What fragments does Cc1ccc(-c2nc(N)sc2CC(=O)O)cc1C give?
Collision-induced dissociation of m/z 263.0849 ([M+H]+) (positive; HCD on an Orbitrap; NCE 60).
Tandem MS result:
**over 30%** 175.058
**5 to 30%** 142.078,160.034,131.086,58.995,161.042,204.072 [C11H12N2S+],141.070,202.056 [C11H10N2S+],158.096,190.069 [C11H12NS+],162.050
